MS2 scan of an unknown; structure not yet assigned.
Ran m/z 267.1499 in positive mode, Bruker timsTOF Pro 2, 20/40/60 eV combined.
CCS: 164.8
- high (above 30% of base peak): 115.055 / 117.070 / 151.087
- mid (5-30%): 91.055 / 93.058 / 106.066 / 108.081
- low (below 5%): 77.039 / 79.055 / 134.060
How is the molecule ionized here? [M+H]+. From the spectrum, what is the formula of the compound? C17H18N2O. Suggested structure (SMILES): Cc1ccc(NC(=O)NC2CCc3ccccc32)cc1.
